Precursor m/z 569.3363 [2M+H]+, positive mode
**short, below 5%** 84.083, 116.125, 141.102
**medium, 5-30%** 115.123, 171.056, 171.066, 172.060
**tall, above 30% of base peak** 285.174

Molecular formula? C16H20N4O. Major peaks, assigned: 285.174 C16H21N4O+, 171.056 C10H7N2O+, 115.123 C6H15N2+. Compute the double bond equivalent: 9. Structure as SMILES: CNCC1CCN(C(=O)c2c[nH]nc2-c2ccccc2)C1. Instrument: Bruker timsTOF Pro 2. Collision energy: 40 eV. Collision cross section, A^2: 236.1.
